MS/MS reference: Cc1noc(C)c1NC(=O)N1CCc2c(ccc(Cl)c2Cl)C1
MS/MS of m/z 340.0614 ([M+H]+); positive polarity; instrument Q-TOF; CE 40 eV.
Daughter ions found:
(193.0298 1.00)
(209.9880 0.67) C10H6Cl2N+
(184.9927 0.67) C9H7Cl2+
(150.0239 0.66) C9H7Cl+
(227.9985 0.56) C10H8Cl2NO+
(149.0159 0.28) C9H6Cl+
(192.0217 0.13) C10H7ClNO+
(115.0550 0.10) C9H7+
CCS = 180.8
